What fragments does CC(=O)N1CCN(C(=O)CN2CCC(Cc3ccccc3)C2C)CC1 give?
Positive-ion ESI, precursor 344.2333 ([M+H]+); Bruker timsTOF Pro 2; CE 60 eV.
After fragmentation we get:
| m/z | rel. int. |
|---|---|
| 70.065 | 3 |
| 82.065 | 4 |
| 91.055 | 100 |
| 96.081 | 5 |
| 97.088 | 4 |
| 99.092 | 2 |
| 103.055 | 2 |
| 105.070 | 8 |
| 115.054 | 8 |
| 116.062 | 5 |
| 117.070 | 23 |
| 128.062 | 4 |
| 129.070 | 11 |
| 131.086 | 46 |
| 188.144 | 13 |
